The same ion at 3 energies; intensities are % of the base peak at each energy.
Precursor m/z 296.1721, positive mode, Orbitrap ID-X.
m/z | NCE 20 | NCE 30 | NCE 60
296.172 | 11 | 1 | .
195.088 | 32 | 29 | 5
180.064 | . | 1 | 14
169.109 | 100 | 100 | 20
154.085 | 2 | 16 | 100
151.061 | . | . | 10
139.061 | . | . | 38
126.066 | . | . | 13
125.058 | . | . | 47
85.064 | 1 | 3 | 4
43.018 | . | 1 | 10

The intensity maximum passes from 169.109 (C7H13N4O+) at low energy to 154.085 (C6H10N4O+) at high energy.
Adduct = [M+H]+
Formula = C13H21N5O3
Smiles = COc1ncnc(N(C)C)c1NC(=O)NC1(C)CCOC1
